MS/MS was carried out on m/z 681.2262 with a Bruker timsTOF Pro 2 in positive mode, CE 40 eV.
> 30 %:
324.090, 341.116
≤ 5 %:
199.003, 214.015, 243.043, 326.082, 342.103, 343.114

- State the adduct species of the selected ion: [2M+H]+
- Neutral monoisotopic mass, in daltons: 340.1093
- What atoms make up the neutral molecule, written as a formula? C15H20N2O5S
- Resolved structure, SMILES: COc1ccc(S(=O)(=O)N2CCC3(CCOC3)C2)cc1C(N)=O
